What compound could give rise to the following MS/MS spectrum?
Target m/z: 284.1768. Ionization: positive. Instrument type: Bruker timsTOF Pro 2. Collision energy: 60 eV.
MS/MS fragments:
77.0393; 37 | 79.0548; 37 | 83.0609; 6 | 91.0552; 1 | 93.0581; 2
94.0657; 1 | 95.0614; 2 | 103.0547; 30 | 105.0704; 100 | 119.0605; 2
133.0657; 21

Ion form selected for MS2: [M+H]+. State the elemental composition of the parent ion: C17H22N3O+. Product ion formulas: 133.0657 C9H9O+, 105.0704 C8H9+, 103.0547 C8H7+, 83.0609 C4H7N2+, 77.0393 C6H5+. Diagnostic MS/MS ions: 77.0393 = phenyl. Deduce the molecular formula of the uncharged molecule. C17H21N3O. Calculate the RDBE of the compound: 9. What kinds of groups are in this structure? amide, benzene ring, pyrrolidine, pyrazole. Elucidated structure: Cc1cc(C)cc(C(=O)N2CCCC2c2ccnn2C)c1. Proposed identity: 5-[1-(3,5-dimethylbenzoyl)pyrrolidin-2-yl]-1-methyl-1H-pyrazole.
